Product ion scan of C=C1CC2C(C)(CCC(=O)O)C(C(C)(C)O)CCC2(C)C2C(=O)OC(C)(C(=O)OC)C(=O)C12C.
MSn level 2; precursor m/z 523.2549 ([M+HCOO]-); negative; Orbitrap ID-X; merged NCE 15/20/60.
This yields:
57.034	24 = C3H5O-
59.013	8 = C2H3O2-
85.029	14 = C4H5O2-
181.050	6
243.174	8 = C17H23O-
283.168	7 = C19H23O2-
361.236	11 = C22H33O4-
477.247	100 = C26H37O8-
